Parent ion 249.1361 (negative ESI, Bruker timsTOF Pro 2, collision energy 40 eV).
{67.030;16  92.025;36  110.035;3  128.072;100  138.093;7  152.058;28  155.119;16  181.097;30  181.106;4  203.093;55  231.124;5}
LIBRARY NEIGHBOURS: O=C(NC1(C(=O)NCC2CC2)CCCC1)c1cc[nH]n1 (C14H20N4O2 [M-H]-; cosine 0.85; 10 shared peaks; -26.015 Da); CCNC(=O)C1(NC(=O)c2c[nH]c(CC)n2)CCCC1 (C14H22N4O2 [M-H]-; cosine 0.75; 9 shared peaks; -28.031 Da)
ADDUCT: [M-H]-
CANDIDATE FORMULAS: C12H18N4O2 (+1.6 ppm), C9H19FN4O3 (-3.0 ppm), C12H26OS2 (+3.5 ppm), C11H22O6 (+6.9 ppm); 7 CHNOPSFCl formulas within 10 ppm
FORMULA: C12H18N4O2
FRAGMENTS: 203.093 C10H11N4O-, 181.097 C9H13N2O2-, 152.058 C7H8N2O2-, 92.025 C4H2N3-, 67.030 C3H3N2-
SMILES: CCNC(=O)C1(NC(=O)c2cc[nH]n2)CCCC1
